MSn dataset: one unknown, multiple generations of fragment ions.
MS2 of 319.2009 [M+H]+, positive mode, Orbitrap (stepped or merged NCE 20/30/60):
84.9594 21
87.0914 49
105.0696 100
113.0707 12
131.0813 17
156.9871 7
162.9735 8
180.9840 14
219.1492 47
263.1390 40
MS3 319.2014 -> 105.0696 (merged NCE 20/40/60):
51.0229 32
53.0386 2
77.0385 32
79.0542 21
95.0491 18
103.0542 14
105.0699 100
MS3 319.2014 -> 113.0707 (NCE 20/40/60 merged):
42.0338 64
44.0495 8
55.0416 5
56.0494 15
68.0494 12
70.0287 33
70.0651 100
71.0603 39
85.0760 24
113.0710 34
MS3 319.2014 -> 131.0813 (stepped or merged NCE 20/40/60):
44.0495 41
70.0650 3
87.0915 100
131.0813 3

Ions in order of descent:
C18H27N2O3+ -(C10H18N2O3)-> C8H9+
C18H27N2O3+ -(C13H18O2)-> C5H9N2O+
C18H27N2O3+ -(C13H16O)-> C5H11N2O2+
{"formula": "C18H26N2O3", "smiles": "C1CN(C(=O)OC(C)(C)C)CCN1C(=O)C(C)c1ccccc1"}
